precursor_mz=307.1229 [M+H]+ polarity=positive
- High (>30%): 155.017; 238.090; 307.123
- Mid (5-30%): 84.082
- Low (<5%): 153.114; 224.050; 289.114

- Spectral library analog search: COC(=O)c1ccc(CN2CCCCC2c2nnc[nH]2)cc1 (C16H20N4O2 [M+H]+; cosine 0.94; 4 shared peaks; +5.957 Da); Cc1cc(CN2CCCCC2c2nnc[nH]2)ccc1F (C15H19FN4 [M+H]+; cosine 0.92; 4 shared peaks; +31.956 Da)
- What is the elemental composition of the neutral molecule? C14H18N4O2S
- What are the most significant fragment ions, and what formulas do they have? 238.090 C12H16NO2S+, 155.017 C7H7O2S+, 84.082 C5H10N+
- Which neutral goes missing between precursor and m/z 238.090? C2H3N3
- Which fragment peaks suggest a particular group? 84.082 = tetrahydropyridinium (piperidine type)
- In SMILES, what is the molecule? Cc1sc(C(=O)O)cc1CN1CCCC(n2cncn2)C1
- Any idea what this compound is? 5-methyl-4-{[3-(1H-1,2,4-triazol-1-yl)piperidin-1-yl]methyl}thiophene-2-carboxylic acid
- Which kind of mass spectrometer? Bruker timsTOF Pro 2
- Which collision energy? 20 eV
- Collision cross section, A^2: 170.6
